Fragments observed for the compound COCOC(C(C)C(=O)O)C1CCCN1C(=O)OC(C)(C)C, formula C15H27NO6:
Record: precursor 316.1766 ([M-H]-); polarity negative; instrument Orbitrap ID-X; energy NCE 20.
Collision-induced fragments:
strong (>30%): 316.175 [C15H26NO6-]
medium (5-30%): 136.076 [C8H10NO-] 154.087 [C8H12NO2-] 180.066 [C9H10NO3-] 254.139 [C13H20NO4-]
weak (<5%): 41.998 [CNO-] 75.008 210.149 [C12H20NO2-] 216.123 [C10H18NO4-]
